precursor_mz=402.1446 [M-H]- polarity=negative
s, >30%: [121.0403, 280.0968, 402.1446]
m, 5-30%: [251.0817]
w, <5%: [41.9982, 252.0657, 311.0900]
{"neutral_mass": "403.1532", "candidate_formulas": "C17H22N7O3P (-0.7 ppm), C23H21N3O4 (-3.3 ppm), C12H27Cl2N7O4 (+4.3 ppm), C19H25N5OS2 (+4.5 ppm), C16H21N9O2S (-5.0 ppm); 65 CHNOPSFCl formulas within 5 ppm", "formula": "C23H21N3O4", "fragments": "280.0968 C17H14NO3-; 251.0817 C15H11N2O2-; 121.0403 C6H5N2O-", "groups": "amide; benzene ring; pyridine", "smiles": "O=C(NC(Cc1ccccc1)C(=O)Nc1ccc2c(c1)OCCO2)c1cccnc1", "instrument": "Orbitrap ID-X", "collision_energy": "NCE 20%"}
